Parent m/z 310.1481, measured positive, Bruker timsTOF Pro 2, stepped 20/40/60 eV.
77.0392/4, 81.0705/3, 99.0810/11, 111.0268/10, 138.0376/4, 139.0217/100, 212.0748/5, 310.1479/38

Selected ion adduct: [M+H]+. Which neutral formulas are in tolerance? C16H21ClFN3 (+0.1 ppm), C16H23NO3S (+3.1 ppm), C13H27NO3S2 (-7.8 ppm), C13H19N5O4 (-9.3 ppm); 24 CHNOPSFCl formulas within 10 ppm. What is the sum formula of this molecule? C16H23NO3S. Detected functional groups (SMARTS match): amide; thiophene. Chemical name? 2,5-dimethyl-N-[(oxan-4-yl)methyl]-N-(oxetan-3-yl)thiophene-3-carboxamide. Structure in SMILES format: Cc1cc(C(=O)N(CC2CCOCC2)C2COC2)c(C)s1.
